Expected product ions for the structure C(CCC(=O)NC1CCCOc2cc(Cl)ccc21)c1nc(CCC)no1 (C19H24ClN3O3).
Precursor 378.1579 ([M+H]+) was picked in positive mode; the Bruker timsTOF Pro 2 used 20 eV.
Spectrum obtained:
strong (>30%): 181.0423 [C10H10ClO+]
medium (5-30%): 181.0983 198.1249 [C9H16N3O2+] 378.1594 [C19H25ClN3O3+]
Collision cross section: 195.5
